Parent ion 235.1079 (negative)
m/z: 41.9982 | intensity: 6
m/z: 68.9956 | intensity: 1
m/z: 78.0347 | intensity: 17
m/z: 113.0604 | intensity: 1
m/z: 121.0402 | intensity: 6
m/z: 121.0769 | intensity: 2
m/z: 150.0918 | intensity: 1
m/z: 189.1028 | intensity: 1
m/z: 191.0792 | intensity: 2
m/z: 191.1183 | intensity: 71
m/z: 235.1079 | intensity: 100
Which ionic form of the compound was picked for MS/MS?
[M-H]-
Mass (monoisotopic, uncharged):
236.1161
Formula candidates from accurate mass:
C6H17N6O2P (+0.5 ppm), C12H19ClF2 (+3.6 ppm), C12H16N2O3 (-3.9 ppm); 5 CHNOPSFCl formulas within 5 ppm
Candidate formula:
C12H16N2O3
Major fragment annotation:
191.1183 C11H15N2O-, 78.0347 C5H4N-, 41.9982 CNO-
Can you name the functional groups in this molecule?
carboxylic acid; amide; pyridine
Report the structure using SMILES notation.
CC(C)C(C)(NC(=O)c1cccnc1)C(=O)O
Which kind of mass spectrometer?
Orbitrap ID-X, MSn scans merged into one pseudo-MS2
Collision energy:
stepped or merged NCE 20/30/40/60
